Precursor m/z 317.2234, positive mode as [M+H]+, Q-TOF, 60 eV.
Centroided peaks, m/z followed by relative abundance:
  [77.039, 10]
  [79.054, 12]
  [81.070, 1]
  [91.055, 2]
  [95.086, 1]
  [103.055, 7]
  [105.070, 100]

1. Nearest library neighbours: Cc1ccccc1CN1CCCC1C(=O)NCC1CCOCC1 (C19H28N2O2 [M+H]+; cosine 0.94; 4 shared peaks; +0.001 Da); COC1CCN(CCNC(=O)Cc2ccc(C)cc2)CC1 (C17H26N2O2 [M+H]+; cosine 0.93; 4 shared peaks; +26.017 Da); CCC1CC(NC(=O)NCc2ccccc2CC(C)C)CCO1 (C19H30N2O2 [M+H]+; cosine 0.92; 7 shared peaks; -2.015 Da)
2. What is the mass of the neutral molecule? 316.2151
3. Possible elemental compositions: C16H29FN2O3 (-0.3 ppm), C19H28N2O2 (+3.3 ppm), C14H28F4N2O (+7.4 ppm); 13 CHNOPSFCl formulas within 10 ppm
4. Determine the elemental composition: C19H28N2O2
5. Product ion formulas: 105.070 C8H9+, 103.055 C8H7+, 79.054 C6H7+, 77.039 C6H5+
6. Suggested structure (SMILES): CCC(NC(=O)N1CCC2(CCOCC2)C1)c1ccc(C)cc1
